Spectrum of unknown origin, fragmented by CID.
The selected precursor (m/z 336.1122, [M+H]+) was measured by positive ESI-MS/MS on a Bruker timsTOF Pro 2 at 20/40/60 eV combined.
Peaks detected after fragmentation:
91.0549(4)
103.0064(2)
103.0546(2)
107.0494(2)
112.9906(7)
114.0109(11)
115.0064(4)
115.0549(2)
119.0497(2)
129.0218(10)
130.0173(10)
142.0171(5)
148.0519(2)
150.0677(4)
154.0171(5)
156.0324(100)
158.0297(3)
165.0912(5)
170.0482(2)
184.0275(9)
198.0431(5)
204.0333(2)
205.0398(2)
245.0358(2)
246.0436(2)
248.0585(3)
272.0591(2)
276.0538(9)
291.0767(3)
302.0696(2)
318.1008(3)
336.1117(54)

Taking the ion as [M+H]+, the neutral mass is 336.1122 - 1.0073 = 335.1049 Da.
formula_candidates=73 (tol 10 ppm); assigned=C16H18ClN3O3; error=+3.7 ppm; rdbe=9
Key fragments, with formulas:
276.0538 C13H11ClN3O2+, loss of C3H8O
198.0431 C8H9ClN3O+, loss of C8H10O2
184.0275 C7H7ClN3O+, loss of C9H12O2
165.0912 C10H13O2+, loss of C6H6ClN3O
156.0324 C6H7ClN3+, loss of C10H12O3
130.0173 C4H5ClN3+, loss of C12H14O3
112.9906 C4H2ClN2+, loss of C12H17NO3
Annotation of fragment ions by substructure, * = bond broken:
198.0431 *C1CN(c2ncc(Cl)cn2)CCO1
184.0275 *CN(CCO*)c1ncc(Cl)cn1
165.0912 *CC(*)c1ccc(OC)c(OC)c1
130.0173 *N(*)c1ncc(Cl)cn1
Spectrum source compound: COc1ccc(C2CN(c3ncc(Cl)cn3)CCO2)cc1OC, C16H18ClN3O3.
Isomers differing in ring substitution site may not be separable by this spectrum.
